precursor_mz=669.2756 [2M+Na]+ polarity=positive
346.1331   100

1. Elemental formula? C19H18FN3O
2. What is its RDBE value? 12
3. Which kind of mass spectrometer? Bruker timsTOF Pro 2
4. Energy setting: 40 eV
5. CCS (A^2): 242.2
